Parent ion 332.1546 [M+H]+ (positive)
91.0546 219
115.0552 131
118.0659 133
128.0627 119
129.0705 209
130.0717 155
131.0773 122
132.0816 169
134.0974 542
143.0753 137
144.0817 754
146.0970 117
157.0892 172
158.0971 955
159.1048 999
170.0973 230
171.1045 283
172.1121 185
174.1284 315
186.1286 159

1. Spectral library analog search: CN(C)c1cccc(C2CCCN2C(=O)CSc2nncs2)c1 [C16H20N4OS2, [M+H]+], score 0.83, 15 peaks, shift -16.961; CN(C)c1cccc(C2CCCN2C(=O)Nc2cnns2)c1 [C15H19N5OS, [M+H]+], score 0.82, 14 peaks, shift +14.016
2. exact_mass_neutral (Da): 331.1467
3. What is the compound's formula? C16H21N5OS
4. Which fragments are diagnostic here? 91.0546 = benzyl/tropylium
5. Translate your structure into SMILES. CN(C)c1cccc(C2CCCN2CC(=O)Nc2nncs2)c1
6. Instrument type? Bruker timsTOF Pro 2
7. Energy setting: 60 eV
8. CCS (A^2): 179.4
